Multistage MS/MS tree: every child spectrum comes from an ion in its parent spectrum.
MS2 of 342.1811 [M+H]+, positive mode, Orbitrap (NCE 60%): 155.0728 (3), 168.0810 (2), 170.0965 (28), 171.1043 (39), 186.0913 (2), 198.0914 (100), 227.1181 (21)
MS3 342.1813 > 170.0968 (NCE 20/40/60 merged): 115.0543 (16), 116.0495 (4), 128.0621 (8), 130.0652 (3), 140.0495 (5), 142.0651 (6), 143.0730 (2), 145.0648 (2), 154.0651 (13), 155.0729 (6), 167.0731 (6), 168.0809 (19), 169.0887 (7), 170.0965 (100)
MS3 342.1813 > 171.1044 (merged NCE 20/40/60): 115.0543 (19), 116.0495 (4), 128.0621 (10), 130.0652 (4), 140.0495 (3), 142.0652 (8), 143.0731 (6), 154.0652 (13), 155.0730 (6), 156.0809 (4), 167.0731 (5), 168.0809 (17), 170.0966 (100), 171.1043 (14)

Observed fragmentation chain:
C19H24N3O3+ -(C7H12N2O3)-> C12H12N+
C19H24N3O3+ -(C7H11N2O3)-> C12H13N+
Write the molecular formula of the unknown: C19H23N3O3. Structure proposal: CCc1nc2ccccc2c(C(=O)NCC(=O)N2CCOCC2)c1C.
